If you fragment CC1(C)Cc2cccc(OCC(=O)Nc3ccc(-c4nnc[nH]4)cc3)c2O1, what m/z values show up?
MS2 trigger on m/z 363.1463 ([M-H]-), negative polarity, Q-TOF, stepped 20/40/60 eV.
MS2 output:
m/z, Intensität, Zuordnung
129.045, 38, C8H5N2-
130.054, 44, 
157.040, 28, 
158.060, 889, C10H8NO-
160.053, 28, 
163.077, 118, C10H11O2-
171.056, 33, 
199.062, 46, C10H7N4O-
305.142, 96, C18H17N4O-
363.146, 999, C20H19N4O3-
